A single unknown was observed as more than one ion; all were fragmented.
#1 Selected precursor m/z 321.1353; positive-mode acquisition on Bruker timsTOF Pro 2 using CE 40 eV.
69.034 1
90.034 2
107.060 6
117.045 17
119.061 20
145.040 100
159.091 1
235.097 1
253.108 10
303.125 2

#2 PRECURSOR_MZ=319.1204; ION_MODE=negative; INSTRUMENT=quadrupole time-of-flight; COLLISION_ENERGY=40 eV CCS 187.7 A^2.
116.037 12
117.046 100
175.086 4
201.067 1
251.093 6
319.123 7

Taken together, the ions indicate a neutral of 320.1280 from 321.1353 as [M+H]+; 320.1277 from 319.1204 as [M-H]-.
Q: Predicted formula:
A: C18H16N4O2
Q: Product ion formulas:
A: from the [M+H]+ precursor, 253.108 C14H13N4O+; 145.040 C8H5N2O+; 119.061 C7H7N2+; 117.045 C7H5N2+; 107.060 C6H7N2+
Q: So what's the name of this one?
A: N-(4-cyclopropaneamidophenyl)-1H-1,3-benzodiazole-5-carboxamide
Q: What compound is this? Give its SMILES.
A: O=C(Nc1ccc(NC(=O)C2CC2)cc1)c1ccc2[nH]cnc2c1
